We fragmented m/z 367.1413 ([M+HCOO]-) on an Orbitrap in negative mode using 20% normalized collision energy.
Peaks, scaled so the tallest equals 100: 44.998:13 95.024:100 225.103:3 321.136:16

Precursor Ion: C19H19N4O4-
Fragments: 321.136 C18H17N4O2-; 225.103 C14H13N2O-; 95.024 C4H3N2O-
Formula: C18H18N4O2
Rdbe: 12
Groups: amide; nitrile; benzene ring; pyrimidine
Smiles: N(C(=O)c1ccc(C#N)cc1)C1CCC(Oc2ncccn2)CC1
